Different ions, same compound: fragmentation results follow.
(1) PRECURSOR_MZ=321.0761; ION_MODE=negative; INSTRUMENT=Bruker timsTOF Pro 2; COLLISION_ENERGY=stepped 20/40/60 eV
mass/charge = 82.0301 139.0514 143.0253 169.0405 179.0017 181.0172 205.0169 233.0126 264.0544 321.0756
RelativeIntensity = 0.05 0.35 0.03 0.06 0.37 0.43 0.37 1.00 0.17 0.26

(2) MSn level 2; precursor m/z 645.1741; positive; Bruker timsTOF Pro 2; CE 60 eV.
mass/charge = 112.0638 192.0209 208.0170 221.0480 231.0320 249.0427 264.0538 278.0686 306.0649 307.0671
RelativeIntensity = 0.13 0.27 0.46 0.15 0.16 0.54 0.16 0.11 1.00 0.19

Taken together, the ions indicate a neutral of 322.0834 from 321.0761 as [M-H]-; 322.0834 from 645.1741 as [2M+H]+.
Deduce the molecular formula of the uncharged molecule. C14H15ClN4O3. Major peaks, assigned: from the [M-H]- precursor, 264.0544 C12H11ClN3O2-, 181.0172 C8H6ClN2O-, 139.0514 C6H7N2O2-. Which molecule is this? 4-chloro-2-{[(1,3-dimethyl-2,6-dioxo-1,2,3,6-tetrahydropyrimidin-4-yl)methyl]amino}benzamide. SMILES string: Cn1c(CNc2cc(Cl)ccc2C(N)=O)cc(=O)n(C)c1=O.
